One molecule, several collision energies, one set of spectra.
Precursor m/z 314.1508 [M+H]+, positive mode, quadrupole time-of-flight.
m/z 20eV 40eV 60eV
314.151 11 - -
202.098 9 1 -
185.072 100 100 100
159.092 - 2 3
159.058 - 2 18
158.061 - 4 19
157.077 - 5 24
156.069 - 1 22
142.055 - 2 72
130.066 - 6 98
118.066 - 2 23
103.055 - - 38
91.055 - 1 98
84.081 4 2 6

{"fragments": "185.072 C11H9N2O+, 159.058 C9H7N2O+, 157.077 C10H9N2+, 156.069 C10H8N2+, 142.055 C9H6N2+, 91.055 C7H7+", "formula": "C17H19N3O3", "smiles": "Cc1ccccc1-n1cc(C(=O)NC(C)(C(=O)O)C2CC2)cn1"}
